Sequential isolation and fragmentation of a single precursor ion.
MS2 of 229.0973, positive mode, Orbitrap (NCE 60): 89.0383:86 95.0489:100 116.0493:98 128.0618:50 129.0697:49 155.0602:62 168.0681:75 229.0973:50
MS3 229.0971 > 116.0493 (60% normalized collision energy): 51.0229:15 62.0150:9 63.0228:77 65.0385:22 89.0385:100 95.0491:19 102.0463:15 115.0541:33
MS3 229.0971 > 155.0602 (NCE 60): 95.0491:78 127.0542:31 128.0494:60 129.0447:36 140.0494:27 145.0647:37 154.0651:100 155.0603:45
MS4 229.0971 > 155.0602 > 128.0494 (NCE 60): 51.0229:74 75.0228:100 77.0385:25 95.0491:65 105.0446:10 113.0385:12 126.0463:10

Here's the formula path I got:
C13H13N2O2+ -(C3H6O2)-> C10H7N2+ -(CHN)-> C9H6N+
Adduct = [M+H]+
Formula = C13H12N2O2
Smiles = O=C(O)c1cc(C2CC2)nn1-c1ccccc1
